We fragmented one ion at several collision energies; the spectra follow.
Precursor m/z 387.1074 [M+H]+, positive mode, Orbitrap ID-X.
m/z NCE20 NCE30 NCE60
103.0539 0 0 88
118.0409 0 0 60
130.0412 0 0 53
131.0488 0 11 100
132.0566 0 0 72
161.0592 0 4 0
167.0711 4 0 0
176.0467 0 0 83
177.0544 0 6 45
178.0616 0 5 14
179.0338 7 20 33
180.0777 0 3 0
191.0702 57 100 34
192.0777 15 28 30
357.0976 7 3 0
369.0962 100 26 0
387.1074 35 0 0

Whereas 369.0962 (C20H17O7+) is the most intense fragment under gentle conditions, 131.0488 (C9H7O+) prevails under harsh ones.
Fragments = 369.0962 C20H17O7+, 192.0777 C11H12O3+, 191.0702 C11H11O3+, 179.0338 C9H7O4+, 178.0616 C10H10O3+, 177.0544 C10H9O3+, 176.0467 C10H8O3+, 132.0566 C9H8O+
Formula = C20H18O8
Class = Lignans, neolignans and related compounds > Coumarinolignans
Smiles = COc1cc(C2Oc3cc4oc(=O)ccc4cc3OC2CO)cc(OC)c1O
Name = Moluccanin
Reported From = Aleurites moluccanus
